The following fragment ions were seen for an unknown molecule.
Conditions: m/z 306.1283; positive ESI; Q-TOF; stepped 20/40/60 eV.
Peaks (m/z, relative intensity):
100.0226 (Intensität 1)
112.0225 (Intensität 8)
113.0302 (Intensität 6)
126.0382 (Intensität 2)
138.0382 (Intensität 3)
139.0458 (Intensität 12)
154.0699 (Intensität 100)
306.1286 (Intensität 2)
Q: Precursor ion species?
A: [M+H]+
Q: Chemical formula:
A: C15H19N3O2S
Q: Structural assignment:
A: CCC(C)(NC(=O)c1cc(C2CC2)on1)c1nc(C)cs1
